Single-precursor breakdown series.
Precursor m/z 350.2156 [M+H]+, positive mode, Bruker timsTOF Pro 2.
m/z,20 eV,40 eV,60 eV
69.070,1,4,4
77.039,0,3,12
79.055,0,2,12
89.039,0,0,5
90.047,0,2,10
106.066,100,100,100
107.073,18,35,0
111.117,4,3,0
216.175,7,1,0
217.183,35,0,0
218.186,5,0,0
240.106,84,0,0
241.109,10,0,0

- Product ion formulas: 240.106 C12H18NO2S+, 217.183 C15H23N+, 107.073 C7H9N+, 106.066 C7H8N+, 90.047 C7H6+, 79.055 C6H7+, 77.039 C6H5+
- Composition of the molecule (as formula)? C20H31NO2S
- Give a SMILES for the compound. O=S(Cc1cccc(NC2CCCCCCC2)c1)C1CCOCC1
